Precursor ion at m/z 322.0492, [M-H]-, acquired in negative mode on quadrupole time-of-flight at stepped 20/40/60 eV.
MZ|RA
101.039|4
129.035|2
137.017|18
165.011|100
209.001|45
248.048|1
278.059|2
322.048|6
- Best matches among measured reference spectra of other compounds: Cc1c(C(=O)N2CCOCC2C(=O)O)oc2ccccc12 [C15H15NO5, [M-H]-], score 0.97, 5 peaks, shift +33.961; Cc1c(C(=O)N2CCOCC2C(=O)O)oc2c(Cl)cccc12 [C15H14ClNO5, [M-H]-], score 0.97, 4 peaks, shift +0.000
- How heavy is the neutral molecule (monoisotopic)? 323.0561
- What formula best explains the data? C15H14ClNO5
- Which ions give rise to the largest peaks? 165.011 C9H6ClO-, 137.017 C8H6Cl-, 101.039 C8H5-
- Annotation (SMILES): Cc1c(C(=O)N2CCOCC2C(=O)O)oc2ccc(Cl)cc12
